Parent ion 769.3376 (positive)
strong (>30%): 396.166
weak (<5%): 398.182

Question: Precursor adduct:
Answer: [2M+Na]+
Question: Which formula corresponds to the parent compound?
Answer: C18H23N5O4
Question: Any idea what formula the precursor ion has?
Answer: C36H46N10NaO8+
Question: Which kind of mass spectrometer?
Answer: Bruker timsTOF Pro 2
Question: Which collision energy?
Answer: 20 eV
Question: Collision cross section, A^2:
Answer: 280.1
